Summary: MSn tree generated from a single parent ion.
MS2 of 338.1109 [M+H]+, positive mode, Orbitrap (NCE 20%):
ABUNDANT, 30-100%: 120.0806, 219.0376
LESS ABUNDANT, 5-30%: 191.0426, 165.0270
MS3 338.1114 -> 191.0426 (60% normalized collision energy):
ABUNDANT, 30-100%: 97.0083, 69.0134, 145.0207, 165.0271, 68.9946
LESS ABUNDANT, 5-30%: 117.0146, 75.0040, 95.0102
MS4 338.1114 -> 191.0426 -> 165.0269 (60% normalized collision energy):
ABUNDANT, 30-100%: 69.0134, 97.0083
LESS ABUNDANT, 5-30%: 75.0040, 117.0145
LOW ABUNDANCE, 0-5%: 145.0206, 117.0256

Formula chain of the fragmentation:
C16H15F3N3O2+ -(C9H9NO)-> C7H6F3N2O+ -(C2H2)-> C5H4F3N2O+
FORMULA	C16H14F3N3O2
SMILES	CC(C(=O)N1Cc2ccccc2C1)n1nc(C(F)(F)F)ccc1=O
